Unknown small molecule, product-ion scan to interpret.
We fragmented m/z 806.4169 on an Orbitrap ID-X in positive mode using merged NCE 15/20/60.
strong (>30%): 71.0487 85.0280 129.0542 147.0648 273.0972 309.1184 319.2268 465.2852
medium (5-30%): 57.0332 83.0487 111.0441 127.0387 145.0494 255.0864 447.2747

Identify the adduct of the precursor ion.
[M+NH4]+
Anyone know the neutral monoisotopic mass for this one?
788.3831
State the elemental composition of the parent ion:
C38H64NO17+
What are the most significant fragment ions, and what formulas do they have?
465.2852 C26H41O7+, 319.2268 C20H31O3+, 309.1184 C12H21O9+, 129.0542 C6H9O3+, 85.0280 C4H5O2+
Any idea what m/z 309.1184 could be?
C12H21O9+
Name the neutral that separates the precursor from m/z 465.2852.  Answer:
C12H23NO10
Which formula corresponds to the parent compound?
C38H60O17
How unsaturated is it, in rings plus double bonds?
9
What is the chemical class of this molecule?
Lipids and lipid-like molecules > Prenol lipids
Functional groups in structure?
ester, alcohol, glycoside
What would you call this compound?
Dulcoside A
Structure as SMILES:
C=C1CC23CCC4C(C)(C(=O)OC5OC(CO)C(O)C(O)C5O)CCCC4(C)C2CCC1(OC1OC(CO)C(O)C(O)C1OC1OC(C)C(O)C(O)C1O)C3
Occurs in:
Stevia rebaudiana
